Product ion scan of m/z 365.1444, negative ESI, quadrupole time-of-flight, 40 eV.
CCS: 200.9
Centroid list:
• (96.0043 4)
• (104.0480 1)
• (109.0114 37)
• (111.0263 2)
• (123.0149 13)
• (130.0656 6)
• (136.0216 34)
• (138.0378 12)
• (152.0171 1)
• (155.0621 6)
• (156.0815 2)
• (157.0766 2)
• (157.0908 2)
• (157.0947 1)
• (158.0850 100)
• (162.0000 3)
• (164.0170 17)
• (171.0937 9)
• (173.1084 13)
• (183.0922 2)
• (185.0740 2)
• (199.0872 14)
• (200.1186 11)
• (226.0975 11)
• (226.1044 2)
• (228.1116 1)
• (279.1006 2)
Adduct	[M-H]-
Formula	C20H22N4OS
Smiles	Cc1ccc(C)c(-n2ncc(NC(=O)N3CCc4sccc4C3)c2C)c1
